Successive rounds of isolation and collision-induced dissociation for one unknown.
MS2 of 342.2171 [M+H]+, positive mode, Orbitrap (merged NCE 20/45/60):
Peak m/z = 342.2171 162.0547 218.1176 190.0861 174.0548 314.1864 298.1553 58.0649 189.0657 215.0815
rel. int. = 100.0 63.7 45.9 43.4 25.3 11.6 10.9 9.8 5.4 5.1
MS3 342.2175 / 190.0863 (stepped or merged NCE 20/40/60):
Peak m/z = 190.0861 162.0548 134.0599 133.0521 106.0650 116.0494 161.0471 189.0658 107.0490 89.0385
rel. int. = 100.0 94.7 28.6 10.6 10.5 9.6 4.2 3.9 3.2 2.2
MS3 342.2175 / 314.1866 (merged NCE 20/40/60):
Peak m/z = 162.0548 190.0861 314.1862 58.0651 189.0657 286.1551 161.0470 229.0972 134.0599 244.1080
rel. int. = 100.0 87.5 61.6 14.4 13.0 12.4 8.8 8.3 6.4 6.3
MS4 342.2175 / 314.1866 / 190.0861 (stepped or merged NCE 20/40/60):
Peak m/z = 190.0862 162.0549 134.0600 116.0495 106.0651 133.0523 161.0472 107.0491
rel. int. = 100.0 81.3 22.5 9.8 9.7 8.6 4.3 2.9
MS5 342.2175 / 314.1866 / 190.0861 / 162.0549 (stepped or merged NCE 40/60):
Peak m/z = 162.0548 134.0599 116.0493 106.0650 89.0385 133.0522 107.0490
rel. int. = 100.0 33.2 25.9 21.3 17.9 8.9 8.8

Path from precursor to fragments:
C20H28N3O2+, minus C9H16N2 gives C11H12NO2+
C20H28N3O2+, minus C2H4 gives C18H24N3O2+, minus C7H12N2 gives C11H12NO2+, minus C2H4 gives C9H8NO2+
What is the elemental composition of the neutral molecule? C20H27N3O2
Structure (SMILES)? CCOc1cc2nccc(N3CC4CN(C)CC4C3)c2cc1OCC
Name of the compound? 4-[(3aR,6aS)-5-methyl-octahydropyrrolo[3,4-c]pyrrol-2-yl]-6,7-diethoxyquinoline
